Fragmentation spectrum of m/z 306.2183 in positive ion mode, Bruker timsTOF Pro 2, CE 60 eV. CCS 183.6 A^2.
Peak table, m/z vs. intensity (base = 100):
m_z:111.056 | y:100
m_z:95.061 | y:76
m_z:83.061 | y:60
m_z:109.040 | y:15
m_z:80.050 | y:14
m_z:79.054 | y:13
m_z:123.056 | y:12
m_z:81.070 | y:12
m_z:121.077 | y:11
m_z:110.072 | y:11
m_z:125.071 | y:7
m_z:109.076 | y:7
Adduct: [M+H]+
Formula: C17H27N3O2
Smiles: COC(C(=O)NCC1CC1C1CCCCC1)c1cnn(C)c1
